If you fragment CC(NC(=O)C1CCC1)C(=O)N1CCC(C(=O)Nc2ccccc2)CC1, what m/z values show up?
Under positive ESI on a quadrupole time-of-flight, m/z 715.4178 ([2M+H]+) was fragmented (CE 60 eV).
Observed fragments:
MZ	Relative intensity	ion
84.0816	44.7	C5H10N+
112.0776	60.8	C6H10NO+
205.1346	100.0	C12H17N2O+
